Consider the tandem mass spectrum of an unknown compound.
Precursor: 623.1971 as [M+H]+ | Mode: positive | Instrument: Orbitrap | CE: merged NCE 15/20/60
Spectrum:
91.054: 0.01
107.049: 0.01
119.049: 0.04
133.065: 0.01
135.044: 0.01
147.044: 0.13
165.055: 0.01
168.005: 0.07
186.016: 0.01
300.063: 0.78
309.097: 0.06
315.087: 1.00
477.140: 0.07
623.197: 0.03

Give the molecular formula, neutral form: C29H34O15
Which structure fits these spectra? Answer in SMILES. COc1ccc(-c2cc(=O)c3c(O)c(OC)c(OC4OC(CO)C(O)C(O)C4OC4OC(C)C(O)C(O)C4O)cc3o2)cc1
